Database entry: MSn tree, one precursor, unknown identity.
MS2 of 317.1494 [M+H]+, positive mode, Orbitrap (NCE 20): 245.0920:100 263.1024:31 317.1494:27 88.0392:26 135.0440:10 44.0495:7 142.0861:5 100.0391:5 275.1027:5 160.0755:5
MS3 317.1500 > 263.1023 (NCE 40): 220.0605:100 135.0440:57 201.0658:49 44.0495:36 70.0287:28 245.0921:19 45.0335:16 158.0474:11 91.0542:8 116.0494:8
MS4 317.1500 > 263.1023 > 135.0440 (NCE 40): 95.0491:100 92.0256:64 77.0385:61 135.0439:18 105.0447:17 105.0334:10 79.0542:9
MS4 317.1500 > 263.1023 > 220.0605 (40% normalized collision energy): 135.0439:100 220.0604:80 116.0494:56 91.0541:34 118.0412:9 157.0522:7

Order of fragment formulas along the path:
C17H21N2O4+ -(C4H6)-> C13H15N2O4+ -(C2H5N)-> C11H10NO4+
{"formula": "C17H20N2O4", "smiles": "C1COCCN(C(=O)c2cc(-c3ccccc3OC)on2)C1C"}
